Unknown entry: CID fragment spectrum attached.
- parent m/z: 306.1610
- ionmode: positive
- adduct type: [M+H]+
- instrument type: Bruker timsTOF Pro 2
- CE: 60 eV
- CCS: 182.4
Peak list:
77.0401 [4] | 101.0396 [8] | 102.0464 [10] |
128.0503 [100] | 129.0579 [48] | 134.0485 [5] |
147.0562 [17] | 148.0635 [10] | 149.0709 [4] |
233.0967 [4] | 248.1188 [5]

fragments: 248.1188 C16H14N3+; 148.0635 C8H8N2O+; 147.0562 C8H7N2O+; 129.0579 C9H7N+; 128.0503 C9H6N+; 102.0464 C8H6+; 101.0396 C8H5+; 77.0401 C6H5+
formula: C19H19N3O
smiles: CCN(C)c1cccc(NC(=O)c2ccc3ccccc3n2)c1
